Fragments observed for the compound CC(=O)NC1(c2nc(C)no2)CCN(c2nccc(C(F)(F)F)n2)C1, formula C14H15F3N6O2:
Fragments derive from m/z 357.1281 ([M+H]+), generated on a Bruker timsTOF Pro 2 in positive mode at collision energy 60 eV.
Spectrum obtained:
m/z;intensidade;atribuição
83.025;15.2;
144.056;17.1;
147.017;14.6;C5H2F3N2+
176.044;21.0;C6H5F3N3+
190.059;9.4;C7H7F3N3+
194.053;24.9;C9H6F2N3+
202.059;18.9;C8H7F3N3+
214.059;100.0;C9H7F3N3+
Ion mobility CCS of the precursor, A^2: 179.5
